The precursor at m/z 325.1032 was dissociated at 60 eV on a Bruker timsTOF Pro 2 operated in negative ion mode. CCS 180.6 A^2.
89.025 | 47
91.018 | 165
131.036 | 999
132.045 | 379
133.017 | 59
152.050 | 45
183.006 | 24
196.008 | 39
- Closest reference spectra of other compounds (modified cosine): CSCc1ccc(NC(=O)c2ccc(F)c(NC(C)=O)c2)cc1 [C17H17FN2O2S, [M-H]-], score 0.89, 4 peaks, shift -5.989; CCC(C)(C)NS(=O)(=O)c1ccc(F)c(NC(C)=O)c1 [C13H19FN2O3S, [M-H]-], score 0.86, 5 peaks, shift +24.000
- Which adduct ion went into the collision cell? [M-H]-
- Formula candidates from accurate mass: C15H19FN2O3S (+1.3 ppm), C15H17ClF2N4 (-1.5 ppm), C12H20F2N2O4S (-2.2 ppm), C10H19F5N2O2S (+5.3 ppm), C23H18S (-7.5 ppm); 64 CHNOPSFCl formulas within 10 ppm
- Assigned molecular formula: C15H19FN2O3S
- Peak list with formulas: 196.008 C8H6NO3S-, 132.045 C8H6NO-
- Molecular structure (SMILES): C1CCC1C1CC1NS(=O)(=O)c1ccc(F)c(NC(C)=O)c1
- Name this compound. rac-N-(5-{[(1R,2S)-2-cyclobutylcyclopropyl]sulfamoyl}-2-fluorophenyl)acetamide
